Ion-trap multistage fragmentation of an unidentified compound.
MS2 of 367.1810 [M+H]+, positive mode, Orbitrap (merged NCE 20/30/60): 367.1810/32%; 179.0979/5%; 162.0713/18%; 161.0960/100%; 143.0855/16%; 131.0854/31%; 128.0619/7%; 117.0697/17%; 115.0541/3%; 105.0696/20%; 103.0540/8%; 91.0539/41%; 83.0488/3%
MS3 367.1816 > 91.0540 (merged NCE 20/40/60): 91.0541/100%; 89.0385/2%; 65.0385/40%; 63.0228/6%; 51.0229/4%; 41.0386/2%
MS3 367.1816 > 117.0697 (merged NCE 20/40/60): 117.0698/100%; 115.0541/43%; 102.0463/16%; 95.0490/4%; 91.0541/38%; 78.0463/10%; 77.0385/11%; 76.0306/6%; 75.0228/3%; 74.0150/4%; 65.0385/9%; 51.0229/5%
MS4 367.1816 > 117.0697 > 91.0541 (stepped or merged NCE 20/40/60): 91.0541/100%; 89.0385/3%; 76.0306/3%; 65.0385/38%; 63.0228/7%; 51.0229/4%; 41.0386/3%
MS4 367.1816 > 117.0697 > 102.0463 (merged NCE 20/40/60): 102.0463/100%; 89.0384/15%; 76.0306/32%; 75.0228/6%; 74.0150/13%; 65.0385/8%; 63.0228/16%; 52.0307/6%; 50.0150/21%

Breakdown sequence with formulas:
C22H24FN2O2+ -(C15H17FN2O2)-> C7H7+
C22H24FN2O2+ -(C13H15FN2O2)-> C9H9+ -(C2H2)-> C7H7+
C22H24FN2O2+ -(C13H15FN2O2)-> C9H9+ -(CH3)-> C8H6+
1. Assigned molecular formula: C22H23FN2O2
2. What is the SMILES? O=C(NCCc1c[nH]c2ccc(F)cc12)C1(c2ccccc2)CCOCC1
